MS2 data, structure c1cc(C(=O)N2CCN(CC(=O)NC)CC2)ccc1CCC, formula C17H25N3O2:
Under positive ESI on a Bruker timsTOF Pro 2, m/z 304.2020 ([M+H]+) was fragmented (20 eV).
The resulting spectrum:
**STRONG (>30%)** 304.202; 147.081
**MEDIUM (5-30%)** 245.165; 99.092
**WEAK (<5%)** 156.114
